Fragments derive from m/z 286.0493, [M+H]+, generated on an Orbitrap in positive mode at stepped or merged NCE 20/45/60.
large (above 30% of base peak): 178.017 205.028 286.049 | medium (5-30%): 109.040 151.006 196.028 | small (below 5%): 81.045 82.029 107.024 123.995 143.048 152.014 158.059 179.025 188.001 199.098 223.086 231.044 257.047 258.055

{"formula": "C13H8ClN5O", "fragments": "258.055 C12H9ClN5+; 205.028 C9H6ClN4+", "class": "Organoheterocyclic compounds > Diazanaphthalenes > Benzodiazines", "smiles": "Nc1nc2ccc(Cl)cc2c2nc(-c3ccco3)nn12"}
